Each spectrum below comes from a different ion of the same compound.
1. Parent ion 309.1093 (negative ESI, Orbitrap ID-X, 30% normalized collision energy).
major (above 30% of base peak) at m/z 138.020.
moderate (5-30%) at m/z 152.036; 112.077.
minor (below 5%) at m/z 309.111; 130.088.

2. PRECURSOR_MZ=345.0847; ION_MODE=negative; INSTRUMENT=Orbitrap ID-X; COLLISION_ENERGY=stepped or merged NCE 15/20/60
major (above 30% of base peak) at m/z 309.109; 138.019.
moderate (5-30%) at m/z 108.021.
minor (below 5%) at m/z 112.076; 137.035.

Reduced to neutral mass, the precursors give 310.1166 from 309.1093 as [M-H]-, 310.1153 from 345.0847 as [M+Cl]-.
formula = C14H18N2O6
fragments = from the [M+Cl]- precursor, 309.109 C14H17N2O6-, 138.019 C6H4NO3-, 112.076 C6H10NO-
smiles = CC(C)(CCC(=O)O)NC(=O)COc1ccc([N+](=O)[O-])cc1
